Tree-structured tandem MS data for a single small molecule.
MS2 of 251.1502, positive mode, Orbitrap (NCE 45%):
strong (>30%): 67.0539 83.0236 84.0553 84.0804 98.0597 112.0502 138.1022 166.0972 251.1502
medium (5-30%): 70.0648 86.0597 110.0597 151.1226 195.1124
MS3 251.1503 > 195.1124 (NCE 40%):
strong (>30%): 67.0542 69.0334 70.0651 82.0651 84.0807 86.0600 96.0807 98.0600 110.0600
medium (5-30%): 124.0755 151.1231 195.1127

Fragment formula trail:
C12H19N4O2+ -(C2H4N2)-> C10H15N2O2+
{"adduct": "[M+H]+", "formula": "C12H18N4O2", "smiles": "Cc1nnc(N2CCCC(N3CCCC3=O)C2)o1"}
